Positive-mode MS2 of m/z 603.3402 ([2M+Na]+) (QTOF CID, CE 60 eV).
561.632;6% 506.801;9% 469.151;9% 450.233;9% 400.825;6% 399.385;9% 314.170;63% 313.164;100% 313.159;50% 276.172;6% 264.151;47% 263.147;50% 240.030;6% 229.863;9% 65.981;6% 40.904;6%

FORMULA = C15H22N4O2
FRAGMENTS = 313.164 C15H22N4NaO2+
RDBE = 7
SMILES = CC(=O)N1CCOC2CCN(c3ncc(C)c(C)n3)CC21
NAME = 1-[6-(4,5-dimethylpyrimidin-2-yl)-octahydro-2H-pyrido[4,3-b][1,4]oxazin-4-yl]ethan-1-one
